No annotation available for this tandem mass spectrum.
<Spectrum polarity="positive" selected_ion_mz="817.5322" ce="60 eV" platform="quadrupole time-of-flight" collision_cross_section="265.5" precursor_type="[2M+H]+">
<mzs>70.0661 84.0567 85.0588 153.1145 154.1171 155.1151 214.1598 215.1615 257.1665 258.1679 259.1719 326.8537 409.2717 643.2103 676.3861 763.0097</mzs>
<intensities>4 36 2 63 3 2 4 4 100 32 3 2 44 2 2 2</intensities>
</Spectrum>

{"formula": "C23H32N6O", "smiles": "N(C(=O)N1CCCC1c1nncn1C)C1CCC2CN(Cc3ccccc3)CC2C1"}
